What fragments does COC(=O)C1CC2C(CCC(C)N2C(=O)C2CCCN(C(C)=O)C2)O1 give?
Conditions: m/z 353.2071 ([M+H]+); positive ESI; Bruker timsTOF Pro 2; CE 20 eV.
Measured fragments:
353.207 100.0 [C18H29N2O5+]
154.087 74.6 [C8H12NO2+]
200.129 46.3 [C10H18NO3+]
112.076 16.7 [C6H10NO+]
126.092 8.8 [C7H12NO+]
182.119 6.4 [C10H16NO2+]
CCS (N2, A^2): 183.8
